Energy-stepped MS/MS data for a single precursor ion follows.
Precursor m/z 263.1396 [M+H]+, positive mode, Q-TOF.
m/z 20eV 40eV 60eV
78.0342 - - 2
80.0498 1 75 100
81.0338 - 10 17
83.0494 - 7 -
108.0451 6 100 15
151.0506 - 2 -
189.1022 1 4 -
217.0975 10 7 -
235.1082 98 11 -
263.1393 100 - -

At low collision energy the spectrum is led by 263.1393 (C14H19N2O3+); at high energy, 80.0498 (C5H6N+) takes over.
What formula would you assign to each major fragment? 235.1082 C12H15N2O3+; 108.0451 C6H6NO+; 81.0338 C5H5O+; 80.0498 C5H6N+
Formula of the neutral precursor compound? C14H18N2O3
Putative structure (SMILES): CCOc1cccc(CN2C(=O)C(C)C(C)C2=O)n1
Chemical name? 1-[(6-ethoxypyridin-2-yl)methyl]-3,4-dimethylpyrrolidine-2,5-dione
